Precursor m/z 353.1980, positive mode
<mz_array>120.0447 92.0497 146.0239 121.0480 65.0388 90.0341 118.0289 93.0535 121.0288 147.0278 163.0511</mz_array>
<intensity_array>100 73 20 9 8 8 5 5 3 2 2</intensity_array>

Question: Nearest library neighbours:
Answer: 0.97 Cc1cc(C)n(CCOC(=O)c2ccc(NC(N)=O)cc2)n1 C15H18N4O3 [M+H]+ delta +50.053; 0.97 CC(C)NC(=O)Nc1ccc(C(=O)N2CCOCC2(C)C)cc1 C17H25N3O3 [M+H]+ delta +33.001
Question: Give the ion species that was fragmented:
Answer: [M+H]+
Question: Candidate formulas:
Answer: C15H27F3N4S (-0.4 ppm), C20H24N4O2 (+2.3 ppm), C19H29ClN2O2 (-2.9 ppm), C20H29FO2S (+9.9 ppm); 40 CHNOPSFCl formulas within 10 ppm
Question: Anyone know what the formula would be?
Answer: C20H24N4O2
Question: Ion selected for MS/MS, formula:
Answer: C20H25N4O2+
Question: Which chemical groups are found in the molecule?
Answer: amide; aniline nitrogen; urea; benzene ring; piperazine
Question: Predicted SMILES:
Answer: Cc1cccc(N2CCN(C(=O)c3ccc(NC(N)=O)cc3)CC2)c1C
Question: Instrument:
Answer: Bruker timsTOF Pro 2
Question: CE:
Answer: 60 eV
Question: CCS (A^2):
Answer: 195.5
